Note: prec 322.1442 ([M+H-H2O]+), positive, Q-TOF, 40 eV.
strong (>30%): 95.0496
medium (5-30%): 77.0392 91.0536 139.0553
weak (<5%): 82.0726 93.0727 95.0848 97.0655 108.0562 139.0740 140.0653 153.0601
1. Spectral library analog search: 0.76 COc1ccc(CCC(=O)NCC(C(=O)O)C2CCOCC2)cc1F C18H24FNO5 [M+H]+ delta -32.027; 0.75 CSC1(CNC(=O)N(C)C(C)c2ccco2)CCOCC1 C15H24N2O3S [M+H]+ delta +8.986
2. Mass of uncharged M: 339.1482
3. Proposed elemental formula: C17H22FNO5
4. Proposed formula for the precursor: C17H21FNO4+
5. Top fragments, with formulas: 139.0553 C8H8FO+, 95.0496 C6H7O+, 91.0536 C7H7+
6. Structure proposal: C1CC(C(CNC(=O)Cc2ccc(OC)c(F)c2)C(=O)O)CCO1
7. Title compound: 3-[2-(3-fluoro-4-methoxyphenyl)acetamido]-2-(oxan-4-yl)propanoic acid
